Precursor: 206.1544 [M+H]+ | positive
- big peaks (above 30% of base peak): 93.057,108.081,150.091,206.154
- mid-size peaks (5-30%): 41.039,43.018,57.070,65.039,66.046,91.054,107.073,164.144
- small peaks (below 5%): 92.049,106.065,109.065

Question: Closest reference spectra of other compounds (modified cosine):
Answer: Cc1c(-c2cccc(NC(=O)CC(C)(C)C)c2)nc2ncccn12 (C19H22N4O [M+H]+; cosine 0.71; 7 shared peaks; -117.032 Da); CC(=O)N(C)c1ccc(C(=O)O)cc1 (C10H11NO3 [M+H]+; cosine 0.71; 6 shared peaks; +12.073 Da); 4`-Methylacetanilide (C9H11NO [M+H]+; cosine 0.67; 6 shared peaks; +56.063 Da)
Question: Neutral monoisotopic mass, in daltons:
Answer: 205.1467
Question: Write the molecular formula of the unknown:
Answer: C13H19NO
Question: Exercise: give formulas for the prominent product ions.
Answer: 164.144 C11H18N+; 150.091 C9H12NO+; 108.081 C7H10N+; 91.054 C7H7+; 43.018 C2H3O+
Question: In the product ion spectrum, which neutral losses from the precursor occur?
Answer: C2H2O (ketene) to 164.144, C4H8 (butene) to 150.091
Question: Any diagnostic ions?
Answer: 91.054 = benzyl/tropylium; 57.070 = butyl cation
Question: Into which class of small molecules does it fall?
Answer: Benzene and substituted derivatives / Anilides
Question: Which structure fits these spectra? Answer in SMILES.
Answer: CCCCc1ccc(NC(C)=O)c(C)c1
Question: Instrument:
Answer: Orbitrap ID-X, MSn scans merged into one pseudo-MS2
Question: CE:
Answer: merged NCE 20/30/40/60
